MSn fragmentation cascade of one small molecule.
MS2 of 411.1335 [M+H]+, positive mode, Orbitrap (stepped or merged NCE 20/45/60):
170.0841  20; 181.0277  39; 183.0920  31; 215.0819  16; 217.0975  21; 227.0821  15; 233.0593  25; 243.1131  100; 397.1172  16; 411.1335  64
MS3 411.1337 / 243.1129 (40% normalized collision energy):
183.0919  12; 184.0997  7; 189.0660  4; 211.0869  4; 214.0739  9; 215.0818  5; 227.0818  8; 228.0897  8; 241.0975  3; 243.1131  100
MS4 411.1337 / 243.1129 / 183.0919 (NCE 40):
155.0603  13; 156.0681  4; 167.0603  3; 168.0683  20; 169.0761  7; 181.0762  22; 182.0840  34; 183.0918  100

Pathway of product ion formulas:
C20H20ClN6O2+, minus C6H5ClN4 gives C14H15N2O2+, minus C2H4O2 gives C12H11N2+
Formula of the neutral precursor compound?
C20H19ClN6O2
Structure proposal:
c1cc(C(=O)OC)cc2[nH]c(C3CCN(c4ncnc5[nH]cc(Cl)c45)CC3)nc12
